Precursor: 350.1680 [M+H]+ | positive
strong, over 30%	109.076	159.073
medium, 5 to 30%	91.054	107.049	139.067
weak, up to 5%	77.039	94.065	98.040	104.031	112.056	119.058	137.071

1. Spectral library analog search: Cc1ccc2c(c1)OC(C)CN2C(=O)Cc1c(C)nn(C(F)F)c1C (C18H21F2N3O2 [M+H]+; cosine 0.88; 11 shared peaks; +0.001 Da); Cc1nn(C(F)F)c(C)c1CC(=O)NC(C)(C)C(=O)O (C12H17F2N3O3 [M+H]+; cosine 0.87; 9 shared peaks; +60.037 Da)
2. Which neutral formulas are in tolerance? C20H25ClFNO (-0.4 ppm), C9H23F3N7O2P (+1.2 ppm), C18H21F2N3O2 (+1.5 ppm), C12H24ClN7O3 (-6.3 ppm); 53 CHNOPSFCl formulas within 10 ppm
3. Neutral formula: C18H21F2N3O2
4. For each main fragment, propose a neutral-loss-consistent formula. 159.073 C7H9F2N2+; 109.076 C6H9N2+; 107.049 C7H7O+
5. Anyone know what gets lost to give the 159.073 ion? C11H13NO2
6. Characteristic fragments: 91.054 = benzyl/tropylium
7. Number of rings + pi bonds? 9
8. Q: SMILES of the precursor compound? Cc1nn(C(F)F)c(C)c1CC(=O)N1Cc2ccccc2OCC1C
9. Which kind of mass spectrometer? Bruker timsTOF Pro 2
10. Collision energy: 60 eV
11. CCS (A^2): 178.8
